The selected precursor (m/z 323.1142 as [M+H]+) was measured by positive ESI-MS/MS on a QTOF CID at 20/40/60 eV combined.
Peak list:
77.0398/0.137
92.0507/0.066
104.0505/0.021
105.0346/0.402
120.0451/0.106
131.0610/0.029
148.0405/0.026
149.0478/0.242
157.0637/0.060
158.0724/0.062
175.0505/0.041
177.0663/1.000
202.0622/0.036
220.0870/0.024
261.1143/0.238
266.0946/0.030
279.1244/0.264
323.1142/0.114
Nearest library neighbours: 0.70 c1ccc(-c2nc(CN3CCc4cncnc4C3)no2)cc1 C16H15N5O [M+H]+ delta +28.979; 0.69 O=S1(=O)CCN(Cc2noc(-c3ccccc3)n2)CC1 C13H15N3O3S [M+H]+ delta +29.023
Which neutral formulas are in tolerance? C17H14N4O3 (+1.0 ppm), C12H23ClN4S2 (+5.1 ppm), C11H22ClF3N2OS (-7.5 ppm), C7H15ClF4N8 (+7.7 ppm); 64 CHNOPSFCl formulas within 10 ppm
Q: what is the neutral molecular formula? C17H14N4O3
Which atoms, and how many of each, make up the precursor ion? C17H15N4O3+
Calc. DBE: 13
Structure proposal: Cn1c(=O)oc2ccc(NCc3noc(-c4ccccc4)n3)cc21
